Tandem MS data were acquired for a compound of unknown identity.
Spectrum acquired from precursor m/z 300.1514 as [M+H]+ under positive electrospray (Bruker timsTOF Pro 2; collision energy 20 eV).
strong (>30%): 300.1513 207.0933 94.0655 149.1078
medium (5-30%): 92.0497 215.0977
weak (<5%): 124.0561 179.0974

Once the [M+H]+ adduct is accounted for, M = 300.1514 - 1.0073 = 299.1441 Da.
Of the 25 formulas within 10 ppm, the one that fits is C17H18FN3O (+2.5 ppm, RDBE 10).
Fragment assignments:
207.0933 C11H12FN2O+, loss of C6H7N
149.1078 C9H13N2+, loss of C8H6FNO
124.0561 C7H7FN+, loss of C10H12N2O
94.0655 C6H8N+, loss of C11H11FN2O
92.0497 C6H6N+, loss of C11H13FN2O
Annotation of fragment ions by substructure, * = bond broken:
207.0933 *N(C)C1CCN(c2ccccc2F)C1=O
149.1078 *CC(*)N(C)Cc1cccnc1
124.0561 *CN(*)c1ccccc1F
94.0655 *Cc1cccnc1
Confirmed: CN(Cc1cccnc1)C1CCN(c2ccccc2F)C1=O (C17H18FN3O).
